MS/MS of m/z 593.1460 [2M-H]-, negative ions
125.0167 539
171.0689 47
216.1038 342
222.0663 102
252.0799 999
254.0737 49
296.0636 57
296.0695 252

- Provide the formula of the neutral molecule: C14H16ClNO4
- Determine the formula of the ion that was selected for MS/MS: C28H31Cl2N2O8-
- Determine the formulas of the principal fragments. 252.0799 C13H15ClNO2-; 216.1038 C13H14NO2-; 125.0167 C7H6Cl-
- Does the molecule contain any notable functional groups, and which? carboxylic acid; amide; benzene ring; aryl chloride
- Write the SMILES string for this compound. Cc1cc(C(=O)NC2(C(=O)O)CCOCC2)ccc1Cl
- MS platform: Bruker timsTOF Pro 2
- CE: 60 eV
- CCS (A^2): 236.3
